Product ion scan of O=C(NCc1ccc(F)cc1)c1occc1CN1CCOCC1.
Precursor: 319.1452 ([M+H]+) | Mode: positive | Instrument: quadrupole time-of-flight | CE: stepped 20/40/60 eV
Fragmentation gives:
83.029 = 6, 109.045 = 100, 146.054 = 4, 147.061 = 5, 175.056 = 11, 203.051 = 16, 232.078 = 7, 319.146 = 81.
Ion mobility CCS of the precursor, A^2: 175.6
